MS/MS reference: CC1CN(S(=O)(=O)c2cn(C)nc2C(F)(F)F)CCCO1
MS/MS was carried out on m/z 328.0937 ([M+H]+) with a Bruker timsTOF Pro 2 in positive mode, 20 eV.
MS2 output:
70.065 5 C4H8N+
71.073 6 C4H9N+
86.060 43 C4H8NO+
98.097 3 C6H12N+
114.092 5 C6H12NO+
115.100 100 C6H13NO+
130.087 17
178.053 5 C6H12NO3S+
212.994 21 C5H4F3N2O2S+
222.014 13 C6H6F2N3O2S+
242.021 10 C6H7F3N3O2S+
270.051 7
282.052 8 C9H11F3N3O2S+
284.068 85 C9H13F3N3O2S+
286.064 6
328.094 30 C11H17F3N3O3S+
Collision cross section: 159.5
